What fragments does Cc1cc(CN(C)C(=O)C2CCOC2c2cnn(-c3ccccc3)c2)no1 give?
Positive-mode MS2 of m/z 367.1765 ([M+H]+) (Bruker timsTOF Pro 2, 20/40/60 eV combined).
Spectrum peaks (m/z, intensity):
mass: 241.0987, 223.1088, 195.0918, 157.0790, 127.0876, 97.0286, 96.0452, 69.0343
Height: 0.42, 0.56, 0.10, 0.12, 0.56, 1.00, 0.11, 0.14
CCS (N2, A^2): 186.5
